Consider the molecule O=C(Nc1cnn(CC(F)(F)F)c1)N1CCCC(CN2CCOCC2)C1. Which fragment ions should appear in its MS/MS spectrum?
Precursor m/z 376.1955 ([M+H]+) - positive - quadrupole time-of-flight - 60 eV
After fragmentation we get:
70.066 3 C4H8N+
96.082 5 C6H10N+
98.098 12 C6H12N+
100.077 100 C5H10NO+
110.022 4
122.035 3 C5H4N3O+
164.044 2
192.039 4 C6H5F3N3O+
211.145 3 C11H19N2O2+
CCS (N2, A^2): 182.4
